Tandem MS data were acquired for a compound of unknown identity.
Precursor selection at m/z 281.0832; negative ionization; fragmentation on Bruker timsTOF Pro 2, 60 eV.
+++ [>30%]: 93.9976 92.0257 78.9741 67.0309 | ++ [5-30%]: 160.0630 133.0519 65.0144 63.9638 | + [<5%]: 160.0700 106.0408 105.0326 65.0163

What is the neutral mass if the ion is [M-H]-? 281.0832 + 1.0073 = 282.0905 Da.
Accurate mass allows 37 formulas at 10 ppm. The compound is C10H14N6O2S (+2.1 ppm, 7 rings plus double bonds).
So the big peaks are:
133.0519 C6H5N4-, loss of C4H8N2O2S
93.9976 CH4NO2S-, loss of C9H9N5
92.0257 C4H2N3-, loss of C6H11N3O2S
78.9741 HNO2S-, loss of C10H12N5
67.0309 C3H3N2-, loss of C7H10N4O2S
Annotation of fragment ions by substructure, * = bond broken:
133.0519 *NCCNc1cncc(*)n1
93.9976 *NS(C)(=O)=O
92.0257 *Nc1cncc(*)n1
78.9741 *NS(*)(=O)=O
These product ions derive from c1(-n2cccn2)cncc(NCCNS(C)(=O)=O)n1, molecular formula C10H14N6O2S.
